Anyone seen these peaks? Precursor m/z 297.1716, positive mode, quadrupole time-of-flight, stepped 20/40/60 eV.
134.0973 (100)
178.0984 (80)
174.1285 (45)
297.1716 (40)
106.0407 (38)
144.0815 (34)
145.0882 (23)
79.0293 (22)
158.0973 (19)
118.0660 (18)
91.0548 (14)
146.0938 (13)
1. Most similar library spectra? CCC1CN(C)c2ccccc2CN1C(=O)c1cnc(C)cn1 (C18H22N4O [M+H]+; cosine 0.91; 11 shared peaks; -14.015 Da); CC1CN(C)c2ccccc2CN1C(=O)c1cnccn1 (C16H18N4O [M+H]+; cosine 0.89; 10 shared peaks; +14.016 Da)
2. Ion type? [M+H]+
3. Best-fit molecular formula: C17H20N4O
4. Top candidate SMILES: CCC1CN(C)c2ccccc2CN1C(=O)c1cnccn1
